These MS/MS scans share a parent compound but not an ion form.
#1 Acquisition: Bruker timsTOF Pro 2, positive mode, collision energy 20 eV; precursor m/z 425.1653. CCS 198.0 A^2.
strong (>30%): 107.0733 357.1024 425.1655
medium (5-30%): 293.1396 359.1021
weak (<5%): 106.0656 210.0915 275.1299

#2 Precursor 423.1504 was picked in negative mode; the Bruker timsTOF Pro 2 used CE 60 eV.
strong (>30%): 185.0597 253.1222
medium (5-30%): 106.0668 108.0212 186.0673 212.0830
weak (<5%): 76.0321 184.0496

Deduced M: 424.1580 from 425.1653 as [M+H]+, 424.1577 from 423.1504 as [M-H]-.
FORMULA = C22H24N4O3S
FRAGMENTS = from the [M-H]- precursor, 212.0830 C12H10N3O-, 186.0673 C10H8N3O-, 108.0212 C4H2N3O-, 106.0668 C7H8N-, 76.0321 C6H4-
NAME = N-(1-cyclopentyl-1H-pyrazol-5-yl)-3-[methyl(phenyl)sulfamoyl]benzamide
SMILES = CN(c1ccccc1)S(=O)(=O)c1cccc(C(=O)Nc2ccnn2C2CCCC2)c1
